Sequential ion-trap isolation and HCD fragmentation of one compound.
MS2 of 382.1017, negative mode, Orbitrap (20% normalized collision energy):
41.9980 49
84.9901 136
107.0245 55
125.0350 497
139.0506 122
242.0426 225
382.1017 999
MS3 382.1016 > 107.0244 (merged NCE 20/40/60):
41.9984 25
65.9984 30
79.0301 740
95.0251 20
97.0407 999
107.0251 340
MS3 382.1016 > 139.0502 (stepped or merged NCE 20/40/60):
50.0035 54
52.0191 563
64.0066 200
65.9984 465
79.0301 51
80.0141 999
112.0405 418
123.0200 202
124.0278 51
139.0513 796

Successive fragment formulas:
C17H15F3N3O4- -(C12H12F3NO3)-> C5H3N2O-
Which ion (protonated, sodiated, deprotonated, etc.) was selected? [M-H]-. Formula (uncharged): C17H16F3N3O4. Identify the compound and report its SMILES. COC(=O)c1cnn(CC(=O)NC2(c3ccc(OC(F)(F)F)cc3)CC2)c1.
